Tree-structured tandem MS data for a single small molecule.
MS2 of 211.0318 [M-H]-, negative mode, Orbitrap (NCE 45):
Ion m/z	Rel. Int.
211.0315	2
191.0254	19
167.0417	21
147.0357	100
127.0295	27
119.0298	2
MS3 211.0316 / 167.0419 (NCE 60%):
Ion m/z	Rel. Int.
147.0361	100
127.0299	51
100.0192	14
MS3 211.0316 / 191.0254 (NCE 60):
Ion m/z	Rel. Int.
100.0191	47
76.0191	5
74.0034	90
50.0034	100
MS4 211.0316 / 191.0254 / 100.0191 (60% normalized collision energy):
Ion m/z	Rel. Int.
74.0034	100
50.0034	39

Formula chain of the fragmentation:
C9H5F2N2O2-, minus CO2 gives C8H5F2N2-
C9H5F2N2O2-, minus FH gives C9H4FN2O2-, minus C2H2FNO2 gives C7H2N-
Question: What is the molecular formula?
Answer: C9H6F2N2O2
Question: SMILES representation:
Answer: O=C(O)c1ccc2nc(C(F)F)[nH]c2c1
